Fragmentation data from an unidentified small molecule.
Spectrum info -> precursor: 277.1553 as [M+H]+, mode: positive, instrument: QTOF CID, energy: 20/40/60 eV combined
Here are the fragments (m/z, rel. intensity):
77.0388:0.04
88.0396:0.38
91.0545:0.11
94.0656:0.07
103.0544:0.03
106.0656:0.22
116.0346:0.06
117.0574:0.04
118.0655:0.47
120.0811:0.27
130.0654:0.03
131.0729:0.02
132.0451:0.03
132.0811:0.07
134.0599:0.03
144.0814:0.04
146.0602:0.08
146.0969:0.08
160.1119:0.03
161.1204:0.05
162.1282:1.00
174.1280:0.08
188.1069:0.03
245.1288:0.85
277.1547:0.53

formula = C15H20N2O3
groups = amide; methoxy; carbamate; benzene ring
smiles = COC(=O)NCC(=O)N1CCCC(C)c2ccccc21
